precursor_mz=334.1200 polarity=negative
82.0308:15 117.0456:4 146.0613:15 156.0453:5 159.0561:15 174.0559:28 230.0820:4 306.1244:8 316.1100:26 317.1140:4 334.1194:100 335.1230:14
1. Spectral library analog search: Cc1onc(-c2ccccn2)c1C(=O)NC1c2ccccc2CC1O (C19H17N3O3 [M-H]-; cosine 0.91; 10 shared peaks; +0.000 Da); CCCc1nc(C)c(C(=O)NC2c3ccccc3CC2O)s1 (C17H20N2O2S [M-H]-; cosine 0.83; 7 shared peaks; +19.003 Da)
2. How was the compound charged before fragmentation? [M-H]-
3. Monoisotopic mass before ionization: 335.1270
4. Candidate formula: C19H17N3O3
5. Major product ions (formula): 316.1100 C19H14N3O2-; 174.0559 C10H8NO2-; 159.0561 C9H7N2O-; 146.0613 C9H8NO-; 82.0308 C4H4NO-
6. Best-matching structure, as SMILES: Cc1onc(-c2cccnc2)c1C(=O)NC1c2ccccc2CC1O
7. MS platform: Bruker timsTOF Pro 2
8. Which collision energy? stepped 20/40/60 eV
9. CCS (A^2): 178.4
